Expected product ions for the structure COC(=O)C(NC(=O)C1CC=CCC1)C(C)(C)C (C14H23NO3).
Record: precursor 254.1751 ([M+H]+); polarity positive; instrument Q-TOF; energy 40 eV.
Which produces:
dominant: [79.054 [C6H7+], 81.070 [C6H9+], 86.096 [C5H12N+]]
intermediate: [77.038 [C6H5+]]
minor: [69.070 [C5H9+]]
Collision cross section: 157.9
